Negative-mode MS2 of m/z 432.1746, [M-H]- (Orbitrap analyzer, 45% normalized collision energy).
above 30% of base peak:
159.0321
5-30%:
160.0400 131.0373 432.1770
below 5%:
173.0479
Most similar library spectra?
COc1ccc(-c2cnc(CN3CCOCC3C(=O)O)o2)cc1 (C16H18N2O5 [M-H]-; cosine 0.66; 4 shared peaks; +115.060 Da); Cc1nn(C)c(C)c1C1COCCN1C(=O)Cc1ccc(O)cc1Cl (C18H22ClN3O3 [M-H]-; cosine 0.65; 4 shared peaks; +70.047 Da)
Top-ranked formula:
C25H27N3O2S
Structure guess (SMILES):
O=c1ccc2ccc(OCCCCN3CCN(c4cccc5sccc45)CC3)cc2[nH]1
What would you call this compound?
Brexpiprazole
